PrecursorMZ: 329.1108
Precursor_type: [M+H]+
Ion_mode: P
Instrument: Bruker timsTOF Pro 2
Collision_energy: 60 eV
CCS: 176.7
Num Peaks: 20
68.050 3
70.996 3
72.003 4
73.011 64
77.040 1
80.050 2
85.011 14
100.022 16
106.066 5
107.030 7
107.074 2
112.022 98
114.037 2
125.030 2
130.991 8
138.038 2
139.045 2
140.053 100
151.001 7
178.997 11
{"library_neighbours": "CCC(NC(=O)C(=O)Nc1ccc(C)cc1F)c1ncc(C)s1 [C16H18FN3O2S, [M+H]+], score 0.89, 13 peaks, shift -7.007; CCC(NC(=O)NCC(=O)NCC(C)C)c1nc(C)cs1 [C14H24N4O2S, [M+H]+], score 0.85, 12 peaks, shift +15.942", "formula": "C13H20N4O2S2", "rdbe": "6", "smiles": "CCC(NS(=O)(=O)c1cnn(C(C)C)c1)c1ncc(C)s1"}
